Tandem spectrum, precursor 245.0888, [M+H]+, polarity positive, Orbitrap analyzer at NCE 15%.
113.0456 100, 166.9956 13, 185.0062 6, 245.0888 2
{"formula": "C8H12N4O5", "neutral_losses": "C5H8O4 (an anhydropentose) to 113.0456", "class": "Organooxygen compounds / Carbohydrates and carbohydrate conjugates", "smiles": "Nc1ncn(C2OC(CO)C(O)C2O)c(=O)n1", "name": "5-azacytidine", "reported_from": "Streptomyces sparsogenes"}
